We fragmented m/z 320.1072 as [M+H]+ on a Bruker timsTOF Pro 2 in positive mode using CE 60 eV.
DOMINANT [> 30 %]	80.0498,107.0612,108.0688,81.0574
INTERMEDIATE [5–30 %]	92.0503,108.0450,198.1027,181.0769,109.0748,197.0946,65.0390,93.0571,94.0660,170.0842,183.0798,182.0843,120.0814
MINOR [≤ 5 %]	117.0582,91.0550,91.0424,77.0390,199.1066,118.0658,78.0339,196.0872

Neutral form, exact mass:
319.0991
Predicted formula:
C15H17N3O3S
Propose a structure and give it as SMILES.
O=S(=O)(Nc1ccc(C)cn1)c1ccc(NC(=O)CC)cc1
Best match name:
N-{4-[(5-methylpyridin-2-yl)sulfamoyl]phenyl}propanamide
